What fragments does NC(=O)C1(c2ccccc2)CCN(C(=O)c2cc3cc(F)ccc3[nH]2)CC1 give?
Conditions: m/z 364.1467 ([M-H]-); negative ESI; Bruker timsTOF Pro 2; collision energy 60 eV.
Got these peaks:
[114.035,8.5] [C8H4N-]; [133.033,32.2] [C8H4FN-]; [134.041,100.0] [C8H5FN-]; [162.036,2.7] [C9H5FNO-]; [203.062,2.1]; [215.062,2.7] [C12H8FN2O-]; [321.141,2.8] [C20H18FN2O-]
Ion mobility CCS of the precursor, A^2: 187.0
